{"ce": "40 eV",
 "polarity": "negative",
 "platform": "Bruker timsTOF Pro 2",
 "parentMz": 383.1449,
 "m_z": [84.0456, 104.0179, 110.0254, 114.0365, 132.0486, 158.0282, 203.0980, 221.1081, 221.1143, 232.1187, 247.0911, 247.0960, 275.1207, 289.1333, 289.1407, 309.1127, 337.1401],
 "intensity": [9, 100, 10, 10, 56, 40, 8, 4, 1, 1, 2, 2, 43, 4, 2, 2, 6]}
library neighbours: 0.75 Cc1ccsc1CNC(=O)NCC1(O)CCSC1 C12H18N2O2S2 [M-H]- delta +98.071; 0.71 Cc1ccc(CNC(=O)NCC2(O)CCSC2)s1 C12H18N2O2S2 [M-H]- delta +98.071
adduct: [M+HCOO]-
formula: C17H23FN2O2S
fragments: 337.1401 C17H22FN2O2S-; 289.1333 C16H18FN2O2-; 275.1207 C15H16FN2O2-; 203.0980 C12H12FN2-; 158.0282 C6H8NO2S-; 132.0486 C5H10NOS-; 104.0179 C3H6NOS-; 84.0456 C4H6NO-
groups: alcohol; urea; thioether; benzene ring; aryl fluoride
smiles: O=C(NCC1(O)CCSC1)NCC1(c2ccc(F)cc2)CCC1
